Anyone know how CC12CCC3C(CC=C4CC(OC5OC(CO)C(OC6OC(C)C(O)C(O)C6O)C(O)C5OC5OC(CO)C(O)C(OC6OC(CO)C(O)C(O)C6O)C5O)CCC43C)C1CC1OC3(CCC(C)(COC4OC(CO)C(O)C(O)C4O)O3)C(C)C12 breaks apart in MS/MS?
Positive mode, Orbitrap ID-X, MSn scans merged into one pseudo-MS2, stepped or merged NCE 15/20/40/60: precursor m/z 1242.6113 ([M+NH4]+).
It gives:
593.3679 | 25 C33H53O9+ / 431.3159 | 100 / 413.3065 | 18 / 309.1182 | 24 C12H21O9+ / 271.2059 | 38 / 253.1953 | 45 / 159.1170 | 9 / 157.1012 | 23 / 147.1169 | 7 / 145.1013 | 6 / 133.1012 | 8 / 129.0544 | 10 C6H9O3+ / 121.1013 | 10 / 109.1013 | 6 / 85.0282 | 9 C4H5O2+ / 67.0542 | 9
